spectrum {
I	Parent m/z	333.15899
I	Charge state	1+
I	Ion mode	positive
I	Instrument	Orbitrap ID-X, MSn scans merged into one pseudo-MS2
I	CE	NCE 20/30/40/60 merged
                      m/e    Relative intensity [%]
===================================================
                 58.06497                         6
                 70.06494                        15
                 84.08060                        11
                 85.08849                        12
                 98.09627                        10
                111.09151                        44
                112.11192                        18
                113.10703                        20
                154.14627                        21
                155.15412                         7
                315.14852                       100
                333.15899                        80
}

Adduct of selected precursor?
[M+H]+
What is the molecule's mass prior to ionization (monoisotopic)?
332.1518
Elemental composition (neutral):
C13H24N4O4S
Observed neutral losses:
H2O (water) to 315.14852
Propose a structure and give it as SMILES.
Cc1onc(N)c1S(=O)(=O)N1CCN(CC(C)(C)O)C(C)C1
